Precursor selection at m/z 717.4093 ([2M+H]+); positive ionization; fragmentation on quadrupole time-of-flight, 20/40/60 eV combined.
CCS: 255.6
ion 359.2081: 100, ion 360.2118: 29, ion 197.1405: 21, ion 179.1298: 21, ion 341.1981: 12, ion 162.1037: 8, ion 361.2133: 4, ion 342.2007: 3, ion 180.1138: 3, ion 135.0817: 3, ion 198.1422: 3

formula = C19H26N4O3
fragments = 359.2081 C19H27N4O3+; 341.1981 C19H25N4O2+; 197.1405 C9H17N4O+; 179.1298 C9H15N4+; 162.1037 C9H12N3+
groups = amide, alcohol, methoxy, benzene ring
smiles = COc1ccc(C)cc1CC(=O)NCC1CC(c2nncn2C)CC1O
